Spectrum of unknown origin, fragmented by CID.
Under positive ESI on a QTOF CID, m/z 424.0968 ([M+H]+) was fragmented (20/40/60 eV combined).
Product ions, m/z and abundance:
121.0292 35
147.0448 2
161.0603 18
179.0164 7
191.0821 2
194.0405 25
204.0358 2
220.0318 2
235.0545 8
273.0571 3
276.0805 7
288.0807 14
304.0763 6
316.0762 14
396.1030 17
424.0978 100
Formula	C21H17N3O5S
Groups	methoxy; benzene ring; thiazole
Smiles	COc1ccc(C=c2sc3nc(C4COc5ccccc5O4)nn3c2=O)c(OC)c1
